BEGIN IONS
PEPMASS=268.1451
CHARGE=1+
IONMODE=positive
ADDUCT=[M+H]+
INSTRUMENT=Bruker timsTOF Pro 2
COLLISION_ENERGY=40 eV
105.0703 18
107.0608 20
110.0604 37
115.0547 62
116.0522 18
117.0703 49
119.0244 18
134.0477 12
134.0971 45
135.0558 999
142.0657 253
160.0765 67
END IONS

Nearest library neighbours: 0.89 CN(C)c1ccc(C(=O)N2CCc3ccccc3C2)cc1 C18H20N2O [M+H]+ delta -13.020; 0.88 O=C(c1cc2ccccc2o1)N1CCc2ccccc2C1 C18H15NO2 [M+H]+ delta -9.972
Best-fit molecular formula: C16H17N3O
Top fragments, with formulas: 160.0765 C10H10NO+, 142.0657 C10H8N+, 135.0558 C7H7N2O+
Ring/double-bond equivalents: 10
Deduced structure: c12ccccc1CCN(C(=O)Nc1ccncc1C)C2
